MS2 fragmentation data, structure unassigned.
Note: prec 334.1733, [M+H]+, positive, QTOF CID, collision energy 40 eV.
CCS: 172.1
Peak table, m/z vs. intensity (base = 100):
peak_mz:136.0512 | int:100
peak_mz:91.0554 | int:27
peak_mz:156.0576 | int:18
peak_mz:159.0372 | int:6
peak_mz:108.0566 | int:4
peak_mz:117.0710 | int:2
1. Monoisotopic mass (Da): 333.1653
2. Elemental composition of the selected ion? C18H22F2N3O+
3. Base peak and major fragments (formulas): 159.0372 C6H5F2N2O+, 156.0576 C6H7FN3O+, 136.0512 C6H6N3O+
4. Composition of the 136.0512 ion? C6H6N3O+
5. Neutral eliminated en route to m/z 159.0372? C12H17N
6. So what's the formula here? C18H21F2N3O
7. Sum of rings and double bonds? 9
8. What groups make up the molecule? amide; benzene ring; pyrazole
9. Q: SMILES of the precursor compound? FC(F)c1c(C(=O)NC2CCCC2Cc2ccccc2)cnn1C
